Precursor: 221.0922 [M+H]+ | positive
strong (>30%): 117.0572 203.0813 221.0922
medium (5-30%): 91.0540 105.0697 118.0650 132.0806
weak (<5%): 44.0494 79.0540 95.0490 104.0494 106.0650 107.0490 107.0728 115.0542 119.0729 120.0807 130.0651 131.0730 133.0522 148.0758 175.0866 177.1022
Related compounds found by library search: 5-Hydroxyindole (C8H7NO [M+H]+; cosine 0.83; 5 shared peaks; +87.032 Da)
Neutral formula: C11H12N2O3
Fragmentation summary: 203.0813 C11H11N2O2+; 132.0806 C9H10N+; 117.0572 C8H7N+
Can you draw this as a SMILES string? C1CN(c2cccc(C(=O)O)c2C)C(=O)N1
Instrument: Orbitrap ID-X
Which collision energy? merged NCE 15/20/30/60
